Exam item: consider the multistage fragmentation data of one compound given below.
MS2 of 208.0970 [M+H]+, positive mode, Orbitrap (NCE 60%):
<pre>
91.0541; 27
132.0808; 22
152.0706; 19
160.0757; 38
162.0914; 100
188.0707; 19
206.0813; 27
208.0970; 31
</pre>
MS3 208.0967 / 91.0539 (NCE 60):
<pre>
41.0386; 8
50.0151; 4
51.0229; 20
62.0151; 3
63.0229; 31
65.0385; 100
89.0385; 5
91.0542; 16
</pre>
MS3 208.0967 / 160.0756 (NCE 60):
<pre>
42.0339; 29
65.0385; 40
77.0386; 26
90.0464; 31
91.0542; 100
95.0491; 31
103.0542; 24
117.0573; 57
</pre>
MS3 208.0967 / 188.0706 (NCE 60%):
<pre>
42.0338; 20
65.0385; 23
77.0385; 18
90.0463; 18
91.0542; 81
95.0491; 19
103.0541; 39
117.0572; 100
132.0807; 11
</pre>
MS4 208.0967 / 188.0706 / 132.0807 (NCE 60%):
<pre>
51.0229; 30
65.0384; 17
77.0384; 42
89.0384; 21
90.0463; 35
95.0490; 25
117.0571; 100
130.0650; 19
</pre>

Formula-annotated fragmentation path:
C11H14NO3+, minus CH4O2 gives C10H10NO+
C11H14NO3+, minus H4O gives C11H10NO2+, minus C2O2 gives C9H10N+
Anyone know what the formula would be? C11H13NO3
Assigned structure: Cn1cc(C(=O)O)c2c(c1=O)CCCC2
